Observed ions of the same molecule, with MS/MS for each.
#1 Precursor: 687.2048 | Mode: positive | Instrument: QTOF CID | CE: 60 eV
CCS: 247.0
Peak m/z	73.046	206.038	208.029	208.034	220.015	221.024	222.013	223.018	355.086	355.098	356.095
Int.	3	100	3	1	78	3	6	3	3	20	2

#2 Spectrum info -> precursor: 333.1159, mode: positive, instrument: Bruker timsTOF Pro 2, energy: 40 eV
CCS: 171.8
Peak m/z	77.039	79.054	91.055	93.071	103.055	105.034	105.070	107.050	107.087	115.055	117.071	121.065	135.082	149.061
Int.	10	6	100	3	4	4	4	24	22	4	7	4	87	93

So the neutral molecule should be 332.1078 from 687.2048 as [2M+Na]+, 332.1086 from 333.1159 as [M+H]+.
1. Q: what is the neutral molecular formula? C18H20O4S
2. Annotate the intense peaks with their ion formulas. from the [M+H]+ precursor, 149.061 C9H9O2+, 135.082 C9H11O+, 107.087 C8H11+, 107.050 C7H7O+, 91.055 C7H7+
3. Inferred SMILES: CCOc1ccccc1CS(=O)Cc1cccc2c1OCCO2
